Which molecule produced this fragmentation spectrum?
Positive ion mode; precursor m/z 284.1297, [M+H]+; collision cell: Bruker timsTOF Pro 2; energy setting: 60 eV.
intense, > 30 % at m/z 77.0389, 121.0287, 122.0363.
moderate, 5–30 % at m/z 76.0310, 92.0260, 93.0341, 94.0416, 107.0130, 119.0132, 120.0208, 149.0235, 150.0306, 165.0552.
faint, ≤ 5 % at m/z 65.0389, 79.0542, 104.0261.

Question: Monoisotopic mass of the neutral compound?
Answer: 283.1220
Question: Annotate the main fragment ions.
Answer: 122.0363 C7H6O2+; 121.0287 C7H5O2+; 107.0130 C6H3O2+; 92.0260 C6H4O+; 77.0389 C6H5+
Question: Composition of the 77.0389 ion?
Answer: C6H5+
Question: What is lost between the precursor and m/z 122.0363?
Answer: C7H13FNO2
Question: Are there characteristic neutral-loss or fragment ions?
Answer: 77.0389 = phenyl
Question: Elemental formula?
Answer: C14H18FNO4
Question: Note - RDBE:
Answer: 6
Question: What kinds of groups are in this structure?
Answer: amide, alcohol, methoxy, benzene ring, pyrrolidine
Question: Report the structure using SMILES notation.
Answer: COc1cccc(C(=O)N2CC(F)CC2CO)c1OC
